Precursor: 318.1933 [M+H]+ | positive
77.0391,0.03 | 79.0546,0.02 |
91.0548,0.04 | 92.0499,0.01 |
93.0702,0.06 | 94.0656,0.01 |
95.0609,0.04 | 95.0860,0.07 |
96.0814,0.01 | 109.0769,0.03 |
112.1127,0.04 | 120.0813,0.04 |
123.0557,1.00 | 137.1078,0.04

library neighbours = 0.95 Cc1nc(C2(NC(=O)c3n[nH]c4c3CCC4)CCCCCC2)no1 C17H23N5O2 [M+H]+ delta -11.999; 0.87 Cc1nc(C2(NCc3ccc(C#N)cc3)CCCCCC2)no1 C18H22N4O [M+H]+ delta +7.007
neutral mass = 317.1852
formula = C16H23N5O2
precursor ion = C16H24N5O2+
fragments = 123.0557 C6H7N2O+, 95.0860 C7H11+, 93.0702 C7H9+
smiles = Cc1nc(C2(NC(=O)c3n[nH]c(C)c3C)CCCCCC2)no1
instrument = Bruker timsTOF Pro 2
collision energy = 60 eV
ccs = 175.5
